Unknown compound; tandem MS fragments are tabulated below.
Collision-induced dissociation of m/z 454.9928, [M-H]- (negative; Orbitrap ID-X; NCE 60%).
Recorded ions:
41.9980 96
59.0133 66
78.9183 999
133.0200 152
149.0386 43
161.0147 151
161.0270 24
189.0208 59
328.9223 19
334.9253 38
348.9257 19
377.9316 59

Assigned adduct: [M-H]-. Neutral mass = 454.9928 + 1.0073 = 456.0001 Da.
Elemental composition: C17H15BrClFN4O3, +0.1 ppm, RDBE 11.
Main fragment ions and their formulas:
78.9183 Br-, loss of C17H14ClFN4O3; bromide
59.0133 C2H3O2-, loss of C15H11BrClFN4O
41.9980 CNO-, loss of C16H14BrClFN3O2; cyanate
Annotation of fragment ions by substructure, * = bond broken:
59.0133 *OCCO
Here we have Selumetinib, C17H15BrClFN4O3, whose SMILES is Cn1cnc2c(F)c(Nc3ccc(Br)cc3Cl)c(C(=O)NOCCO)cc21.
